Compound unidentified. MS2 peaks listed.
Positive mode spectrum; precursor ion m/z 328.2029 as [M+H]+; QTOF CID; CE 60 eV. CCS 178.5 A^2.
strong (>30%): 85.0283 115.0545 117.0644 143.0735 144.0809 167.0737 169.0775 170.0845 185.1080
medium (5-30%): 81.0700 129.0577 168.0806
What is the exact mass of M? 327.1947
Give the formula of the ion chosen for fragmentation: C19H26N3O2+
Dominant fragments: 185.1080 C12H13N2+; 170.0845 C11H10N2+; 143.0735 C10H9N+
Interpret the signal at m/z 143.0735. C10H9N+
What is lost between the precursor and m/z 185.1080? C7H13NO2
Which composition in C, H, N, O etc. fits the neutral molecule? C19H25N3O2
Total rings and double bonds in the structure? 9
Notes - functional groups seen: amide, benzene ring, pyrazole
Deduced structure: Cc1cc(C)n(-c2ccccc2CNC(=O)CCC2CCCO2)n1
